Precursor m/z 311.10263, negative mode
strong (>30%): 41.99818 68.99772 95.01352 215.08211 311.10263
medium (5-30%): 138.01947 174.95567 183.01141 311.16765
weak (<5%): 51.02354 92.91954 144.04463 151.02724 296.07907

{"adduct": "[M-H]-", "formula": "C17H16N2O4", "fragments": "215.08211 C12H11N2O2-, 138.01947 C6H4NO3-, 95.01352 C5H3O2-, 51.02354 C4H3-, 41.99818 CNO-", "smiles": "COc1ccc2[nH]cc(CCNC(=O)c3cc(=O)cco3)c2c1", "name": "Piromelatine", "instrument": "Orbitrap ID-X", "collision_energy": "stepped or merged NCE 20/30/60"}
